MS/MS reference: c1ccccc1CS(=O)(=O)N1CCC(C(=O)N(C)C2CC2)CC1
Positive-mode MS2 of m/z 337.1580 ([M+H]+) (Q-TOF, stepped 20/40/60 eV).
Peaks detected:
65.0388:2 71.0495:5 72.0814:2 82.0652:7 91.0549:100 106.0657:8 112.0225:44 114.0176:2 129.0717:2 152.0466:3 170.0577:2 175.1125:8 181.1345:4 202.1234:9 204.1030:9 211.0907:27 229.1019:5 248.0742:4 273.1966:15
CCS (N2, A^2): 175.7
